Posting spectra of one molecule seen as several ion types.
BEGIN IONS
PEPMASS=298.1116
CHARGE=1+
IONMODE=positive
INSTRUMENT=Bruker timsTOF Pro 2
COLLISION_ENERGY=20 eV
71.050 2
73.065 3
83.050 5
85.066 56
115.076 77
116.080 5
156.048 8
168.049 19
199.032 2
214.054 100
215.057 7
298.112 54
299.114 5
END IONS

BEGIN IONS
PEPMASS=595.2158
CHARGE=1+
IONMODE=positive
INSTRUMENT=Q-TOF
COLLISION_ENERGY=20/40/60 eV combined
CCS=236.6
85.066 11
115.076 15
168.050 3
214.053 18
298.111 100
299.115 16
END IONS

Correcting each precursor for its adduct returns 297.1043 from 298.1116 as [M+H]+, 297.1043 from 595.2158 as [2M+H]+.
1. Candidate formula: C14H19NO4S
2. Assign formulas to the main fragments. from the [2M+H]+ precursor, 298.111 C14H20NO4S+; 214.053 C9H12NO3S+; 115.076 C6H11O2+; 85.066 C5H9O+
3. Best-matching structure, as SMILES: C(OCC(=O)Nc1cccc(S(C)=O)c1)C1CCCO1
